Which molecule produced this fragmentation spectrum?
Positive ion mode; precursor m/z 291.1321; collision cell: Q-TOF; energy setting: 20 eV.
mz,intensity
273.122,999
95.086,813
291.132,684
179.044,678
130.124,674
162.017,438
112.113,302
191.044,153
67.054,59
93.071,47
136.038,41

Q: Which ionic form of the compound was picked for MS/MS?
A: [M+H]+
Q: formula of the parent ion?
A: C13H18F3N2O2+
Q: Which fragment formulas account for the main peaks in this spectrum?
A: 273.122 C13H16F3N2O+, 179.044 C6H6F3N2O+, 95.086 C7H11+
Q: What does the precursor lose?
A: H2O (water) to 273.122
Q: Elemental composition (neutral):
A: C13H17F3N2O2
Q: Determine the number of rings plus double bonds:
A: 5
Q: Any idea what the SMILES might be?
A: O=C(NCC1(CCO)CCC1)c1ccc(C(F)(F)F)[nH]1
